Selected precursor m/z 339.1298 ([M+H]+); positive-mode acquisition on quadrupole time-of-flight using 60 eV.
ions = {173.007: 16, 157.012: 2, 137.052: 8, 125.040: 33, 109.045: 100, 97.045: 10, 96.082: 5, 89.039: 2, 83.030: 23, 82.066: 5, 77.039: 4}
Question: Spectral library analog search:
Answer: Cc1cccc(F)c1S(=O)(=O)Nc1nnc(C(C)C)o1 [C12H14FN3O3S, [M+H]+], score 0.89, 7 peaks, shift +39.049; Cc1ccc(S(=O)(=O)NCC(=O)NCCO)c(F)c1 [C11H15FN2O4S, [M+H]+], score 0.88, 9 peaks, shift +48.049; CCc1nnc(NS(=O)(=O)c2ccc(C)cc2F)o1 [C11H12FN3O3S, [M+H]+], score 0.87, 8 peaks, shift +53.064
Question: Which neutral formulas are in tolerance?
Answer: C16H25Cl2FO2 (+2.8 ppm), C15H19FN4O2S (+3.7 ppm), C15H14N8O2 (-4.3 ppm), C13H23ClN2O6 (-5.7 ppm), C18H24ClO2P (+6.7 ppm); 69 CHNOPSFCl formulas within 10 ppm
Question: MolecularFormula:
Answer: C15H19FN4O2S
Question: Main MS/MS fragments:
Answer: 173.007 C7H6FO2S+, 109.045 C7H6F+, 97.045 C6H6F+
Question: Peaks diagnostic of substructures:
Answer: 109.045 = fluorobenzyl, 77.039 = phenyl
Question: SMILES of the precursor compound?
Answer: Cc1ccc(S(=O)(=O)N2CCCC(Cn3cncn3)C2)c(F)c1
Question: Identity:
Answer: 1-(2-fluoro-4-methylbenzenesulfonyl)-3-[(1H-1,2,4-triazol-1-yl)methyl]piperidine
